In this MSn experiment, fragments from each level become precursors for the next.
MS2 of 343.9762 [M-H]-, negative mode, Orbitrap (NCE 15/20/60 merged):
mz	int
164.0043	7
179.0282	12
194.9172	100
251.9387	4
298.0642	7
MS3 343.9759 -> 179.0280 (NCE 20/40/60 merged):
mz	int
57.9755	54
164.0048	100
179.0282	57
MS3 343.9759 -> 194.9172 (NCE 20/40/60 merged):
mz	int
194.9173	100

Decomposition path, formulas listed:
C13H9Cl3N3O2- -(C7H7N3O)-> C6H2Cl3O-
- Which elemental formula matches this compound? C13H10Cl3N3O2
- Compound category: Benzenoids / Phenol ethers
- Structure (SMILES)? O=C(COc1c(Cl)cc(Cl)cc1Cl)NN=Cc1ccc[nH]1
